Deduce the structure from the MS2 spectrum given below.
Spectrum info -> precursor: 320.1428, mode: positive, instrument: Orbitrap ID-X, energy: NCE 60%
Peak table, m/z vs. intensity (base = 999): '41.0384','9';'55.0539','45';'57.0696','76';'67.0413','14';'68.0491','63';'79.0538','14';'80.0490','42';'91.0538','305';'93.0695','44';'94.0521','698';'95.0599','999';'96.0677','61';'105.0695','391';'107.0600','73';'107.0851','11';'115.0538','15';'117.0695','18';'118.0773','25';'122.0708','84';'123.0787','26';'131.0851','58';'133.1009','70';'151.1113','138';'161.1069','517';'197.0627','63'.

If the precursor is [M+H]+, then M = 320.1428 - 1.0073 = 319.1355 Da.
Formula: C16H21N3O2S, +0.2 ppm, RDBE 8 (one of 22 candidates at 5 ppm).
Peak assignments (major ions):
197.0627 C10H13O2S+, loss of C6H9N3
133.1009 C10H13+, loss of C6H9N3O2S
131.0851 C10H11+, loss of C6H11N3O2S
122.0708 C6H8N3+, loss of C10H14O2S
107.0600 C6H7N2+, loss of C10H15NO2S
96.0677 C5H8N2+, loss of C11H14NO2S
95.0599 C5H7N2+, loss of C11H15NO2S
94.0521 C5H6N2+, loss of C11H16NO2S
57.0696 C4H9+, loss of C12H13N3O2S; butyl cation
For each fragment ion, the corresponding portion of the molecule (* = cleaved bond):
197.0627 *S(=O)(=O)c1ccc(C(C)(C)C)cc1
133.1009 *c1ccc(C(C)(C)C)cc1
131.0851 *c1ccc(C(C)(C)C)cc1
122.0708 *N1CCc2nc[nH]c2C1
The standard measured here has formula C16H21N3O2S and structure CC(C)(C)c1ccc(S(=O)(=O)N2CCc3nc[nH]c3C2)cc1.
